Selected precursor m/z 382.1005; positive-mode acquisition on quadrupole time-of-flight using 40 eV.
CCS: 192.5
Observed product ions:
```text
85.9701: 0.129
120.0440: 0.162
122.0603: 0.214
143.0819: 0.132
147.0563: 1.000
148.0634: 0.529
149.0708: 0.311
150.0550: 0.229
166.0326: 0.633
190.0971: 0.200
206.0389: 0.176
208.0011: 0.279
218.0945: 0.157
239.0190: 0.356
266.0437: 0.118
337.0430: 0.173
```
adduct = [M+H]+
neutral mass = 381.0929
precursor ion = C15H20N5O3S2+
formula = C15H19N5O3S2
rdbe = 9
groups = amide, methoxy, aniline nitrogen, urea, thioether, benzene ring
smiles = O(C)c1ccccc1Nc1nnc(SC(C)C(=O)NC(=O)NCC)s1
